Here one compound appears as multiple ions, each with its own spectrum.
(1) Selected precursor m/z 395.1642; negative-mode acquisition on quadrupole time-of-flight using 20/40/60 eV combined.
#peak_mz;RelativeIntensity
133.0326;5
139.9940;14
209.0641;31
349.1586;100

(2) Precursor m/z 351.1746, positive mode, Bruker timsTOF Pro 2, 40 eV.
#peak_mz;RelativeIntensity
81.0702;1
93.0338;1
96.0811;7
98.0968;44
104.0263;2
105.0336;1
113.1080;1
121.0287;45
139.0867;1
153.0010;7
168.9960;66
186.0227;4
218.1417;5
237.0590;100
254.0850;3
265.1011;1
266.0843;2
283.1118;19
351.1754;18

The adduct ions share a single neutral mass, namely 350.1660 from 395.1642 as [M+HCOO]-, 350.1673 from 351.1746 as [M+H]+.
Q: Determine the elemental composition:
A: C18H26N2O3S
Q: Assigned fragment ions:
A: from the [M+H]+ precursor, 283.1118 C13H19N2O3S+, 237.0590 C12H13O3S+, 168.9960 C7H5O3S+, 98.0968 C6H12N+, 96.0811 C6H10N+
Q: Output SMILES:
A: O=C(NCCC1CCNC1)c1ccc(S(=O)(=O)C2CCCC2)cc1
